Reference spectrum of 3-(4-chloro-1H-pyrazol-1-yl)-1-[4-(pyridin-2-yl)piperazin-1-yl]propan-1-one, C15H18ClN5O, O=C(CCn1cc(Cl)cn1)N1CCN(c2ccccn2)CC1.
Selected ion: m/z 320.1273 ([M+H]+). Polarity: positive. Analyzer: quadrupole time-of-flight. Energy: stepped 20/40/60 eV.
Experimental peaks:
BIG PEAKS [>30%]	121.076 [C7H9N2+] / 157.017 [C6H6ClN2O+] / 218.129 [C12H16N3O+] / 320.128 [C15H19ClN5O+]
MID-SIZE PEAKS [5-30%]	78.034 [C5H4N+] / 98.060 [C5H8NO+] / 147.092 [C9H11N2+] / 164.119 [C9H14N3+]
SMALL PEAKS [<5%]	95.061 [C5H7N2+] / 119.060 [C7H7N2+] / 162.103 [C9H12N3+] / 175.087 [C10H11N2O+] / 200.119 [C12H14N3+]
